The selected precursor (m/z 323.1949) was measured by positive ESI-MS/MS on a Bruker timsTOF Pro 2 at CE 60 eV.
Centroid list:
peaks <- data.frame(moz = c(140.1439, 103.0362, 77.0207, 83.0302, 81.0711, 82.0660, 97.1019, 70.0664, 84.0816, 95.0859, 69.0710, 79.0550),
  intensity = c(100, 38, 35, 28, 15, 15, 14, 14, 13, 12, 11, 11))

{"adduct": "[M+H]+", "formula": "C15H25F3N2O2", "rdbe": "3", "smiles": "CC(C)(C)C1CCN(C(=O)NC(C2CC2)C(F)(F)F)CC1O"}
